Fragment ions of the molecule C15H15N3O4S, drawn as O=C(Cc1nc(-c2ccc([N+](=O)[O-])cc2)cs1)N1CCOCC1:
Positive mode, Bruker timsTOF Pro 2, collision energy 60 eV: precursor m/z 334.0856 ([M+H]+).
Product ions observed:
{"moz": [70.0654, 88.0761, 89.0390, 121.0113, 133.0114, 134.0185, 149.0064, 172.0224, 173.0297, 179.0041, 201.0248],
 "rel": [82, 236, 95, 249, 255, 137, 855, 111, 203, 999, 122]}
CCS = 181.2
